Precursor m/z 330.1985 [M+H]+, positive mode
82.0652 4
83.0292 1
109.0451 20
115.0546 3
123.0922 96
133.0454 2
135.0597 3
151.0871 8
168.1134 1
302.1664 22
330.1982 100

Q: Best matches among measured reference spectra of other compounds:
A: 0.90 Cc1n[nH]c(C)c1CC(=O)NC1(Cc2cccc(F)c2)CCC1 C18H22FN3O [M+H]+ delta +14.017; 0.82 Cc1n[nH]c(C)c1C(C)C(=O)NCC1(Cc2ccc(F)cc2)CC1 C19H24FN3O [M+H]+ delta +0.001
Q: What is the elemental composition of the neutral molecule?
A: C19H24FN3O
Q: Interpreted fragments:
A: 302.1664 C17H21FN3O+, 151.0871 C8H11N2O+, 123.0922 C7H11N2+, 109.0451 C7H6F+, 82.0652 C5H8N+
Q: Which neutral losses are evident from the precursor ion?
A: C2H4 (ethylene) to 302.1664
Q: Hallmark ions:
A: 109.0451 = fluorobenzyl
Q: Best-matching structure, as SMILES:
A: Cc1nn(C)c(C)c1CC(=O)NCC1(c2ccc(F)cc2)CCC1
Q: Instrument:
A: Bruker timsTOF Pro 2
Q: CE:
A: 20/40/60 eV combined
Q: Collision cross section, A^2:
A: 177.7
